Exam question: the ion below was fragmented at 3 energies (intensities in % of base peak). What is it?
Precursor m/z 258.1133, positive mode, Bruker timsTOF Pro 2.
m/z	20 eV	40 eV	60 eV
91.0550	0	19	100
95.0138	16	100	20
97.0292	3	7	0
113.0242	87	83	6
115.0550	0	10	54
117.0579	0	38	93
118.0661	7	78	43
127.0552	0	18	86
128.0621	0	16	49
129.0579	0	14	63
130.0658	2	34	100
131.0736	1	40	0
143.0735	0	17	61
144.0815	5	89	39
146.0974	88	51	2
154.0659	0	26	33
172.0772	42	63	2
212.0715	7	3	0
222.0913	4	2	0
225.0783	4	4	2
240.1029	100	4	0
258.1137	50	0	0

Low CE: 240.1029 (C15H14NO2+) most intense. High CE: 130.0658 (C9H8N+) most intense.
In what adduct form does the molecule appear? [M+H]+. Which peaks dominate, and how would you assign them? 240.1029 C15H14NO2+; 172.0772 C11H10NO+; 154.0659 C11H8N+; 146.0974 C10H12N+; 144.0815 C10H10N+; 143.0735 C10H9N+; 131.0736 C9H9N+; 130.0658 C9H8N+. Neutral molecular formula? C15H15NO3. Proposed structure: O=C(O)C1(C(=O)N2CC3(CC3)c3ccccc32)CC1.
